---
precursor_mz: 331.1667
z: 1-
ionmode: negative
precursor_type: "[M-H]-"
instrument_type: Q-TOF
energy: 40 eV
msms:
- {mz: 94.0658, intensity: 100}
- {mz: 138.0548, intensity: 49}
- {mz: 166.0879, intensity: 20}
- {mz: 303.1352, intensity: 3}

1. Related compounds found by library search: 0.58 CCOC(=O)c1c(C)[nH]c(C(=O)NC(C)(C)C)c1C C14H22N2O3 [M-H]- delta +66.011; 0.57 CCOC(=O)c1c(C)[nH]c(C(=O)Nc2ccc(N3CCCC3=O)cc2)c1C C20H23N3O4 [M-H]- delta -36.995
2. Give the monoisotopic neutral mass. 332.1736
3. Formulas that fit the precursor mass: C18H24N2O4 (+1.1 ppm), C16H26F2N2OS (+1.8 ppm), C12H25N6O3P (+4.2 ppm); 36 CHNOPSFCl formulas within 10 ppm
4. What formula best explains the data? C18H24N2O4
5. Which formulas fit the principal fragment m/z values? 166.0879 C9H12NO2-, 138.0548 C7H8NO2-, 94.0658 C6H8N-
6. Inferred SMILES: CCOC(=O)c1[nH]c(C)c(C(=O)NC(C)CCc2ccco2)c1C
7. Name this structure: ethyl 4-{[4-(furan-2-yl)butan-2-yl]carbamoyl}-3,5-dimethyl-1H-pyrrole-2-carboxylate
